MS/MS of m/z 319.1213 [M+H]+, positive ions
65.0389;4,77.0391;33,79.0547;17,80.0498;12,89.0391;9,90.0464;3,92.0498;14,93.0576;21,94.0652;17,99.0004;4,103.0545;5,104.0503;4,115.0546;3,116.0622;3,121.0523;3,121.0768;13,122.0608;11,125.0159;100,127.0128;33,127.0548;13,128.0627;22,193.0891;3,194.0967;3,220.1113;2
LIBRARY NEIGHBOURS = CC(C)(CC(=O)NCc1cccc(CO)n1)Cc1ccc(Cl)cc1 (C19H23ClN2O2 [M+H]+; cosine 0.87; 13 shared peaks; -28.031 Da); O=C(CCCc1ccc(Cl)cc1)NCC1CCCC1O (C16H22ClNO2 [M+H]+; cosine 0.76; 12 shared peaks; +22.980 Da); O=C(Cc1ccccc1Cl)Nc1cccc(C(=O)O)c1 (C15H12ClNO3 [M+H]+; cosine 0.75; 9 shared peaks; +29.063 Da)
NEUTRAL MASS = 318.1135
FORMULA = C17H19ClN2O2
PRECURSOR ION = C17H20ClN2O2+
FRAGMENTS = 128.0627 C10H8+, 125.0159 C7H6Cl+, 94.0652 C6H8N+, 93.0576 C6H7N+, 77.0391 C6H5+
DIAGNOSTIC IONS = 125.0159 = chlorobenzyl; 77.0391 = phenyl
SMILES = C(O)c1cccc(CNC(=O)CCCc2ccc(Cl)cc2)n1
NAME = 4-(4-chlorophenyl)-N-{[6-(hydroxymethyl)pyridin-2-yl]methyl}butanamide
INSTRUMENT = Bruker timsTOF Pro 2
COLLISION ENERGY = 60 eV
CCS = 165.2
